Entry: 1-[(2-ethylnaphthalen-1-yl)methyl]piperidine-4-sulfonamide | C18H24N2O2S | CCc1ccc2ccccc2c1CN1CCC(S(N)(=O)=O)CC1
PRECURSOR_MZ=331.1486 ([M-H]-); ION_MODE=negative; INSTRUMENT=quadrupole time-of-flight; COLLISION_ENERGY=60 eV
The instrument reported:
61.971/70 63.963/92 78.974/1000 79.981/741 163.055/122
